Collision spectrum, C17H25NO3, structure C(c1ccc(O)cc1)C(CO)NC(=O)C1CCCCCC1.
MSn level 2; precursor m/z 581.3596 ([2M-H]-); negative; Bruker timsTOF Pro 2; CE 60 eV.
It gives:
131.049   11, 140.108   40, 149.060   36, 166.123   2, 182.118   3, 290.178   100
CCS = 247.1
